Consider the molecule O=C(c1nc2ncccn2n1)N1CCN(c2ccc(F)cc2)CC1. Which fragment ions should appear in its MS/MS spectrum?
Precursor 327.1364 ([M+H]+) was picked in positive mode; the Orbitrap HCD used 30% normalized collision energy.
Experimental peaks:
121.0508  3% = C5H5N4+
138.0713  7% = C8H9FN+
146.0460  2% = C6H4N5+
149.0457  2% = C6H5N4O+
178.0901  4% = C10H11FN2+
179.0979  5% = C10H12FN2+
190.0722  100% = C8H8N5O+
207.0927  6% = C11H12FN2O+
216.0880  29% = C10H10N5O+
284.0942  68% = C14H11FN5O+
309.1257  5% = C16H14FN6+
327.1360  53% = C16H16FN6O+
